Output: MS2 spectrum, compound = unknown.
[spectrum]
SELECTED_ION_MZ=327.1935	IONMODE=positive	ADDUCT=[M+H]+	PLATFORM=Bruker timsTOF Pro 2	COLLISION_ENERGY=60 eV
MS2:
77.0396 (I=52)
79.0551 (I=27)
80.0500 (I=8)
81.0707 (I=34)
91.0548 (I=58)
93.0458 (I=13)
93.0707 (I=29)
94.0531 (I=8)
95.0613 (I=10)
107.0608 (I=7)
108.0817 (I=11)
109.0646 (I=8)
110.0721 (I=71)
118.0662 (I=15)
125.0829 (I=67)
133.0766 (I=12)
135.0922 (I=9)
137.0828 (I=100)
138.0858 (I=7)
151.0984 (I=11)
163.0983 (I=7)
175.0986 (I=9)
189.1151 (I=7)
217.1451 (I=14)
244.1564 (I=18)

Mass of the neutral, [M+H]+ basis: 327.1935 - 1.0073 = 326.1862 Da
There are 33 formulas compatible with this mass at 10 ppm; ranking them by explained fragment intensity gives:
C17H22N6O +2.2 ppm, 99%
C14H23FN6O2 -1.3 ppm, 96%
C15H27N4O2P -2.9 ppm, 96%
Fragment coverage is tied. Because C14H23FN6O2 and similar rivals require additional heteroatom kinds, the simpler C17H22N6O is chosen (+2.2 ppm; RDBE 10).
How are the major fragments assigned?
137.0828 C6H9N4+, loss of C11H14N2O
125.0829 C5H9N4+, loss of C12H14N2O
110.0721 C5H8N3+, loss of C12H15N3O
93.0707 C7H9+, loss of C10H14N6O
91.0548 C7H7+, loss of C10H16N6O
81.0707 C6H9+, loss of C11H14N6O
79.0551 C6H7+, loss of C11H16N6O
Spectrum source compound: Cc1nnc(N2CC3CCCC3(c3nnc(C4CC4)o3)C2)nc1C, C17H22N6O.
